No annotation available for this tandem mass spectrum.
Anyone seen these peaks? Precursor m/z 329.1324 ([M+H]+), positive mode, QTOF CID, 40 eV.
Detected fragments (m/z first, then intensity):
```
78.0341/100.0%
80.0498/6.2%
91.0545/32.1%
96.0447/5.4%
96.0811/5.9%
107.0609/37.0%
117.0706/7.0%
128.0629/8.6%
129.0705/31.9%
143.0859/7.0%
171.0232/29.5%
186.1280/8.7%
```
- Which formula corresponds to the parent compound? C18H20N2O2S
- Sum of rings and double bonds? 10
- What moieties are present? sulfonamide; benzene ring; pyridine; pyrrolidine
- Give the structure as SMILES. O=S(=O)(c1ccccn1)N1CC(c2ccccc2)C2(CCC2)C1
- Library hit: 8-phenyl-6-(pyridine-2-sulfonyl)-6-azaspiro[3.4]octane
